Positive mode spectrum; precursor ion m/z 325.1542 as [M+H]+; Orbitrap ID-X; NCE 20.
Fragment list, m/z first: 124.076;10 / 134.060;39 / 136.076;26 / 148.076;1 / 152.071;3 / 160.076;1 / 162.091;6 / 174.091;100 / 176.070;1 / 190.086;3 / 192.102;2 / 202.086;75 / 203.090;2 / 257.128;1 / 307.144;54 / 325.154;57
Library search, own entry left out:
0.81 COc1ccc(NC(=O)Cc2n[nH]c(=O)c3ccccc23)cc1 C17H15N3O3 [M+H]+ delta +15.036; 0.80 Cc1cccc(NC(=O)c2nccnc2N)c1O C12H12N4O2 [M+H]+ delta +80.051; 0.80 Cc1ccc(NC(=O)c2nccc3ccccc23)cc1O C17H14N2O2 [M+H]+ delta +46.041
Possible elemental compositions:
C11H21F5N2O3 (-1.0 ppm), C19H20N2O3 (-1.4 ppm), C10H22FN6O3P (-1.8 ppm), C11H22ClFN6O2 (-2.3 ppm), C12H17FN8O2 (+3.3 ppm); 22 CHNOPSFCl formulas within 5 ppm
Give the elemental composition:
C19H20N2O3
Fragment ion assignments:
307.144 C19H19N2O2+; 202.086 C12H12NO2+; 174.091 C11H12NO+
Substructure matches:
ketone, methoxy, aniline nitrogen, benzene ring
SMILES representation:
COc1ccccc1NC1C=CC(=O)C1Nc1ccccc1OC
